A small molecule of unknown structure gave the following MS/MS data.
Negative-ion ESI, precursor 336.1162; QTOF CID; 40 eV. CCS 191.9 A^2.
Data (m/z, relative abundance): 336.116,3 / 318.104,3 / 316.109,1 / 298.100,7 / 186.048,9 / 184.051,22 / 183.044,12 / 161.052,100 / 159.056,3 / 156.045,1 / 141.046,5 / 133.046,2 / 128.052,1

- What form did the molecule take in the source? [M-H]-
- exact_mass_neutral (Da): 337.1227
- formula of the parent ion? C19H15FN3O2-
- What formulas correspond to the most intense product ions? 186.048 C10H5FN3-; 184.051 C10H6N3O-; 161.052 C9H6FN2-
- Assignment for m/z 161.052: C9H6FN2-
- The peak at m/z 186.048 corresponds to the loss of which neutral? C9H10O2
- What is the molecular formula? C19H16FN3O2
- Rings/DBs: 13
- Functional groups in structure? amide; alcohol; benzene ring; pyrazole; aryl fluoride
- Please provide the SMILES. O=C(NC1c2ccccc2CC1O)c1c[nH]nc1-c1ccccc1F
- What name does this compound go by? 3-(2-fluorophenyl)-N-(2-hydroxy-2,3-dihydro-1H-inden-1-yl)-1H-pyrazole-4-carboxamide
